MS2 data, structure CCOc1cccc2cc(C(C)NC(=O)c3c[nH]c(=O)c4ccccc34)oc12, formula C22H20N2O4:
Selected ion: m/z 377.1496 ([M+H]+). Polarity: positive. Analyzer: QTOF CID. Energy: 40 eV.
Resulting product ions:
[105.0701, 9] (C8H9+)
[128.0501, 4] (C9H6N+)
[133.0650, 14] (C9H9O+)
[144.0445, 2] (C9H6NO+)
[146.0593, 3] (C9H8NO+)
[161.0602, 48] (C10H9O2+)
[172.0398, 22] (C10H6NO2+)
[189.0667, 14] (C10H9N2O2+)
[189.0916, 100] (C12H13O2+)
CCS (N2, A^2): 183.6
